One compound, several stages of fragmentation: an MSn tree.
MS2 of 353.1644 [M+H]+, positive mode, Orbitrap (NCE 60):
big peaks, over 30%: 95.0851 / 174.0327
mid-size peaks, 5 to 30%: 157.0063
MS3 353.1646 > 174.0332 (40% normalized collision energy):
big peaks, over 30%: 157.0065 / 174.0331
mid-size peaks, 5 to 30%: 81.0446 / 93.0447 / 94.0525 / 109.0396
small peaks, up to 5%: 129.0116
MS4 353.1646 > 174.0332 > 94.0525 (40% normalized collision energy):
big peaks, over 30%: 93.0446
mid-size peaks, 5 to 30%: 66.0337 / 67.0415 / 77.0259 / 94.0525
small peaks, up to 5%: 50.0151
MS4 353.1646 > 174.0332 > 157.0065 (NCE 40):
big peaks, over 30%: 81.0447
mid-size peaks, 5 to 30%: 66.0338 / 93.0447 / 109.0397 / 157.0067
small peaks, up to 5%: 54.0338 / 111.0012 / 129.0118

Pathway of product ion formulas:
C16H25N4O3S+ -(C11H17NO)-> C5H8N3O2S+ -(H2NO2S)-> C5H6N2+
C16H25N4O3S+ -(C11H17NO)-> C5H8N3O2S+ -(H3N)-> C5H5N2O2S+
Give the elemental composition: C16H24N4O3S. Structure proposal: CC(C)NC(=O)NS(=O)(=O)c1cnccc1NC1CC2CCC1C2.
